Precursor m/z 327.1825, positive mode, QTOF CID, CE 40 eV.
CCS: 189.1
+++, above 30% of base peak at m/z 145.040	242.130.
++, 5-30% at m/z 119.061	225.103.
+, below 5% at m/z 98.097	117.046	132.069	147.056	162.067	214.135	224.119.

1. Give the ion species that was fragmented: [M+H]+
2. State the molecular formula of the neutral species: C18H22N4O2
3. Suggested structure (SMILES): C=CCNC(=O)C1(NC(=O)c2c[nH]c3ncccc23)CCCCC1
